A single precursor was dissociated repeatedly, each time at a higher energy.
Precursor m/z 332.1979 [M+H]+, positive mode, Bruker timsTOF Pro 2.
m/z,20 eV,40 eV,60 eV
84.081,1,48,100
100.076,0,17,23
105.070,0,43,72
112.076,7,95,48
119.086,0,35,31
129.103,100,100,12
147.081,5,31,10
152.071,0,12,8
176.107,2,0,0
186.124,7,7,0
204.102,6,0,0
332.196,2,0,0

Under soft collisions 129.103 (C6H13N2O+) leads; under hard collisions 84.081 (C5H10N+) leads.
Question: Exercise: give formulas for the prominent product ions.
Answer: 152.071 C8H10NO2+, 147.081 C10H11O+, 129.103 C6H13N2O+, 119.086 C9H11+, 112.076 C6H10NO+, 105.070 C8H9+, 100.076 C5H10NO+, 84.081 C5H10N+
Question: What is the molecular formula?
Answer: C18H25N3O3
Question: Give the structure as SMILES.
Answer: Cc1ccc(CCC(=O)NCC(=O)N2CCCC(C(N)=O)C2)cc1
